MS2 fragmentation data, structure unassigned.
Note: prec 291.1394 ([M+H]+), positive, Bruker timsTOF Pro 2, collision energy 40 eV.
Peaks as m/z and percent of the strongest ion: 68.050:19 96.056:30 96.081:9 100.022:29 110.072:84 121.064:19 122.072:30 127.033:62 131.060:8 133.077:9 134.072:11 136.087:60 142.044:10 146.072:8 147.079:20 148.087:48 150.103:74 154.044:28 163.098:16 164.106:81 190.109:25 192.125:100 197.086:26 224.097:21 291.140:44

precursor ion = C13H19N6S+
fragments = 164.106 C8H12N4+; 150.103 C8H12N3+; 110.072 C5H8N3+
formula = C13H18N6S
rdbe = 8
groups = aniline nitrogen; piperidine; pyrazole
smiles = Nc1cc(C2CCN(c3nc(C4CC4)ns3)CC2)n[nH]1
